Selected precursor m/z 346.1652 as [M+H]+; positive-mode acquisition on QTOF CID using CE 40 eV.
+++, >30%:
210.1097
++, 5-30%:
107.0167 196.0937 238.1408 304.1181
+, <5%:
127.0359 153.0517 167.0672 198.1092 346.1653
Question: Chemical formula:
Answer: C17H25F2NO2S
Question: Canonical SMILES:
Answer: CC(C)S(=O)(=O)CCCN1CCCC(c2cc(F)ccc2F)C1
